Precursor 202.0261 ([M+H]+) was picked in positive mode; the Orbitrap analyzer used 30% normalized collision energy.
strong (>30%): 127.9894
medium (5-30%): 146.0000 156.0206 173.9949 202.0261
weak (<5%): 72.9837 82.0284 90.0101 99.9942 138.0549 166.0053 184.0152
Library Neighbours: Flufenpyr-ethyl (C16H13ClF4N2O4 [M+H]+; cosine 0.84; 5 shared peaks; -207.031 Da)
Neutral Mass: 201.0193
Candidate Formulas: C6H10ClF2NS (-1.1 ppm), C6H4FN3O4 (+1.2 ppm), C8H8ClNO3 (-2.2 ppm); 5 CHNOPSFCl formulas within 5 ppm
Formula: C8H8ClNO3
Precursor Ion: C8H9ClNO3+
Fragments: 173.9949 C6H5ClNO3+, 166.0053 C8H5ClNO+, 156.0206 C7H7ClNO+, 146.0000 C5H5ClNO2+, 127.9894 C5H3ClNO+
Neutral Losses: C2H4 (ethylene) to 173.9949, H4O2 (two waters) to 166.0053, CH2O2 (formic acid (or H2O + CO)) to 156.0206
Groups: carboxylic acid, pyridine, aryl chloride
Smiles: c1cc(OCC)nc(C(=O)O)c1Cl
